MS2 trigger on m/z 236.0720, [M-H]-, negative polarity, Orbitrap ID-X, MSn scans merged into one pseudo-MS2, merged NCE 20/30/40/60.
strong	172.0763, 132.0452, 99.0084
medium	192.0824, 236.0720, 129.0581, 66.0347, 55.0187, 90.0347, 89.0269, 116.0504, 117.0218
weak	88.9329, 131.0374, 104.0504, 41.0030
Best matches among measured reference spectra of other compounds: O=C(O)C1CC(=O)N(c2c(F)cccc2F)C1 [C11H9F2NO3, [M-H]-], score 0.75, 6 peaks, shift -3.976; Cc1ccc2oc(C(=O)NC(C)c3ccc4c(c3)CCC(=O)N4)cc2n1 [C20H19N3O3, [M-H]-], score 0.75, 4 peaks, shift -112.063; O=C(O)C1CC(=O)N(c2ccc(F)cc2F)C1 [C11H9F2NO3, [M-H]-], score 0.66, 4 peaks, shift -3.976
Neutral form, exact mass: 237.0801
Candidate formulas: C8H11N7S (-1.6 ppm), C10H14F3NS (-2.7 ppm), C12H12FNO3 (-3.6 ppm), C10H12ClN5 (+4.9 ppm); 10 CHNOPSFCl formulas within 5 ppm
What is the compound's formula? C12H12FNO3
Precursor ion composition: C12H11FNO3-
Main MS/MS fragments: 192.0824 C11H11FNO-, 172.0763 C11H10NO-, 132.0452 C8H6NO-, 129.0581 C9H7N-, 99.0084 C4H3O3-, 90.0347 C6H4N-, 66.0347 C4H4N-, 55.0187 C3H3O-
Identify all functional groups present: carboxylic acid, lactam, benzene ring, aryl fluoride
Proper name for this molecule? 1-(2-fluoro-4-methylphenyl)-5-oxopyrrolidine-3-carboxylic acid
SMILES: Cc1ccc(N2CC(C(=O)O)CC2=O)c(F)c1
